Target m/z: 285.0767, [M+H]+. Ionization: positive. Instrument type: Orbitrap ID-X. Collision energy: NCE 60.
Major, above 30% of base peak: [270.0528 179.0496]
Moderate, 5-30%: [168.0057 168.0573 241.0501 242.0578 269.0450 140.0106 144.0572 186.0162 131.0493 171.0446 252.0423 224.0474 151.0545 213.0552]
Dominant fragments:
270.0528 C15H10O5+; 269.0450 C15H9O5+; 252.0423 C15H8O4+; 242.0578 C14H10O4+; 241.0501 C14H9O4+
Suggest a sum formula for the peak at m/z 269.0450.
C15H9O5+
In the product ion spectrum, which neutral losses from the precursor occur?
CH3 (a methyl radical) to 270.0528
Formula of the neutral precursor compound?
C16H12O5
Likely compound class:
Flavonoids / O-methylated flavonoids
Structural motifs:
phenol; methoxy; benzene ring
Report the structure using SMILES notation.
COc1c(O)cc(O)c2c(=O)cc(-c3ccccc3)oc12
Name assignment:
Wogonin
